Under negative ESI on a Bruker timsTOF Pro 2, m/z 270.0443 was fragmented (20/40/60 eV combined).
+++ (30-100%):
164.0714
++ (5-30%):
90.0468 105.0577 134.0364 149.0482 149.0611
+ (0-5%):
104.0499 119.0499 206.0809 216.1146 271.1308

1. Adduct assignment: [M-H]-
2. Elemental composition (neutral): C11H13NO5S
3. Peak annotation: 134.0364 C8H6O2-, 90.0468 C7H6-
4. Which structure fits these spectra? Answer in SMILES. CNC(=O)CS(=O)(=O)c1ccc(C(=O)OC)cc1
5. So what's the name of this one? methyl 4-[(methylcarbamoyl)methanesulfonyl]benzoate
